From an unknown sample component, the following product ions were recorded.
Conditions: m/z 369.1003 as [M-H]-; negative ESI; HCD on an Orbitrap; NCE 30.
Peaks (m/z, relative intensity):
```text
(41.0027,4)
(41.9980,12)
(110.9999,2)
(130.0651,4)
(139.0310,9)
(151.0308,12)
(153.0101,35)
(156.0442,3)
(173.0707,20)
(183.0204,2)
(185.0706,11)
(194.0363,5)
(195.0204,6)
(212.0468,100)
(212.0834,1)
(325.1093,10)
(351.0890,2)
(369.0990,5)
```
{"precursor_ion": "C20H18ClN2O3-", "diagnostic_ions": "41.9980 = cyanate", "formula": "C20H19ClN2O3", "smiles": "O=C(O)CC(CNC(=O)Cc1c[nH]c2ccccc12)c1ccc(Cl)cc1"}
